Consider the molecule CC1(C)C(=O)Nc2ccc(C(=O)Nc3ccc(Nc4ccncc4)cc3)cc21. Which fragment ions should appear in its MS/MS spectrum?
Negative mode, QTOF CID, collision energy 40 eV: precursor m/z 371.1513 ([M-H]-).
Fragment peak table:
Masse 145.0534, Int. 38.6
Masse 159.0696, Int. 6.8
Masse 160.0771, Int. 53.4
Masse 167.0615, Int. 5.0
Masse 183.0798, Int. 2.4
Masse 184.0880, Int. 10.3
Masse 210.0677, Int. 100.0
Masse 313.1219, Int. 4.3
Masse 327.1258, Int. 2.6
Masse 328.1452, Int. 2.9
Masse 355.1210, Int. 24.7
Masse 356.1285, Int. 71.2
Masse 371.1523, Int. 84.4
